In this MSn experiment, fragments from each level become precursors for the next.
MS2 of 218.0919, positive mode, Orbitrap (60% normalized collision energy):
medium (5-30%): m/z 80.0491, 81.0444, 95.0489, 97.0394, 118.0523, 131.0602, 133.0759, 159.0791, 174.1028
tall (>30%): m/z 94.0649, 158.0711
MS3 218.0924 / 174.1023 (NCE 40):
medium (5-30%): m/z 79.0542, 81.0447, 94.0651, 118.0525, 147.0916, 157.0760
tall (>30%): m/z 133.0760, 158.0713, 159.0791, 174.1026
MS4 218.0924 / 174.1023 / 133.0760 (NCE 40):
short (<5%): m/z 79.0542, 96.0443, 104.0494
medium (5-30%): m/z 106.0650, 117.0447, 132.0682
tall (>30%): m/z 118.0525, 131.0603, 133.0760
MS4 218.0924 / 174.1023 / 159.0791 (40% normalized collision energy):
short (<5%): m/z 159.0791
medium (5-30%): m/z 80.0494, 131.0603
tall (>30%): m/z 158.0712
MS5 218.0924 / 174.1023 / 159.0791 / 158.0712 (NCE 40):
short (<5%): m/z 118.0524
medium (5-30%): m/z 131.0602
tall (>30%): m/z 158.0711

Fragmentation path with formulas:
C11H12N3O2+, minus CO2 gives C10H12N3+, minus C2H3N gives C8H9N2+
C11H12N3O2+, minus CO2 gives C10H12N3+, minus CH3 gives C9H9N3+, minus H gives C9H8N3+
1. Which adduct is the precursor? [M+H]+
2. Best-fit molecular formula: C11H11N3O2
3. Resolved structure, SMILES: Cc1cc(C(=O)O)c(C)n1-c1ncccn1
4. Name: 2,5-dimethyl-1-(pyrimidin-2-yl)-1H-pyrrole-3-carboxylic acid
